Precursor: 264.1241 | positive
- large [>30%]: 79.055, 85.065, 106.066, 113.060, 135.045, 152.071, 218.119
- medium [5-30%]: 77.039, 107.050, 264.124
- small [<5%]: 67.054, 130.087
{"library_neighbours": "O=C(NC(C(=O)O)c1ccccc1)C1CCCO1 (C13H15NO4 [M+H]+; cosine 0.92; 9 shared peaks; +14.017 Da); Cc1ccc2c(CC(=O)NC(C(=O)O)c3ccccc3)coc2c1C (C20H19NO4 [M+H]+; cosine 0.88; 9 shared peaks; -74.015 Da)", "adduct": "[M+H]+", "formula": "C14H17NO4", "fragments": "152.071 C8H10NO2+; 135.045 C8H7O2+; 106.066 C7H8N+", "diagnostic_ions": "77.039 = phenyl", "smiles": "c1ccccc1C(NC(=O)C1CCCOC1)C(=O)O", "instrument": "Bruker timsTOF Pro 2", "collision_energy": "20/40/60 eV combined"}
